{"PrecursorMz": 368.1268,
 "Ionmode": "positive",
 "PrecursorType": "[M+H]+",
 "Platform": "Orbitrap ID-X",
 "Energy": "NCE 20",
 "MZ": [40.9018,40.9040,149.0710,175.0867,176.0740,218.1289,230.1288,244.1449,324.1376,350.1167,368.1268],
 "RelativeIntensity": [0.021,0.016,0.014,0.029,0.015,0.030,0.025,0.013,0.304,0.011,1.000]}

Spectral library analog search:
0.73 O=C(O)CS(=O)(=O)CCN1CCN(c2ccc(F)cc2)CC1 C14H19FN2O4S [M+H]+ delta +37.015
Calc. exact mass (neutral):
367.1202
What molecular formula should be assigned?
C16H21N3O5S
What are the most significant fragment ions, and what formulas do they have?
324.1376 C15H22N3O3S+, 218.1289 C12H16N3O+
Losses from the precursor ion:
CO2 (carbon dioxide) to 324.1376
Total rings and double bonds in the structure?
8
Candidate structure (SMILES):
Cc1ccc2oc(N3CCN(CCS(=O)(=O)CC(=O)O)CC3)nc2c1
